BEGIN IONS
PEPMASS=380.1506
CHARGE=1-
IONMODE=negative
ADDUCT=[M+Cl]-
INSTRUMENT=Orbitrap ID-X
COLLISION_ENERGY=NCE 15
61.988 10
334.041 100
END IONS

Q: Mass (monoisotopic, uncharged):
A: 345.1801
Q: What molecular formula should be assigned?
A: C17H23N5O3
Q: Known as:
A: 1-[(FURAN-2-YL)METHYL]-3-[1-(3-PROPOXYPYRAZIN-2-YL)PYRROLIDIN-3-YL]UREA
Q: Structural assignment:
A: CCCOc1nccnc1N1CCC(NC(=O)NCc2ccco2)C1
